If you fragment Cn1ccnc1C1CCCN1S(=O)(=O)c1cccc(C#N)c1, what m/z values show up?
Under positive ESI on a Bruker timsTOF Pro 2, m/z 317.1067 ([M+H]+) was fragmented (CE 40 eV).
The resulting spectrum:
122.084=100 = C7H10N2+
107.061=79 = C6H7N2+
135.092=53 = C8H11N2+
102.034=46 = C7H4N+
121.077=44 = C7H9N2+
83.061=27 = C4H7N2+
165.996=23 = C7H4NO2S+
317.107=21 = C15H17N4O2S+
109.077=20 = C6H9N2+
235.055=18 = C11H11N2O2S+
133.077=18 = C8H9N2+
120.069=17 = C7H8N2+
96.069=14 = C5H8N2+
130.041=13
81.046=6 = C4H5N2+
119.061=6 = C7H7N2+
95.061=5 = C5H7N2+
Collision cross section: 172.9
